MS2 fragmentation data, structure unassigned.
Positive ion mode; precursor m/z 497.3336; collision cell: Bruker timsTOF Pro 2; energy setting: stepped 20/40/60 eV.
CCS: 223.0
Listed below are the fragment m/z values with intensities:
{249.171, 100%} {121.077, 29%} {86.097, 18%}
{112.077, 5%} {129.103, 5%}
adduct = [2M+H]+
formula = C13H20N4O
smiles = CC1CCCN1C(=O)NC1CCc2cn[nH]c2C1
